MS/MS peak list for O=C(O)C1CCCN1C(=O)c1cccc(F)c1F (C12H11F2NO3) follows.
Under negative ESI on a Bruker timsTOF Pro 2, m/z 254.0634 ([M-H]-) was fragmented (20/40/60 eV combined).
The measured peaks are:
Major [30-100%]: 162.036 190.067 | Moderate [5-30%]: 93.015 113.020 142.066 | Minor [0-5%]: 162.073 170.061
CCS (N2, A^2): 244.9
